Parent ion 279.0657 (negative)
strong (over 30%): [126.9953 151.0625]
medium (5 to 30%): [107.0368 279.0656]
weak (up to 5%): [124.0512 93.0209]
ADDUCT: [M-H]-
FORMULA: C12H13ClN4O2
FRAGMENTS: 151.0625 C6H7N4O-, 126.9953 C6H4ClO-, 107.0368 C4H3N4-
RDBE: 8
NAME: N-[2-(4-chlorophenoxy)propyl]-1H-1,2,3-triazole-4-carboxamide
SMILES: CC(CNC(=O)c1c[nH]nn1)Oc1ccc(Cl)cc1
INSTRUMENT: Bruker timsTOF Pro 2
COLLISION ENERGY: 20/40/60 eV combined
CCS: 169.6
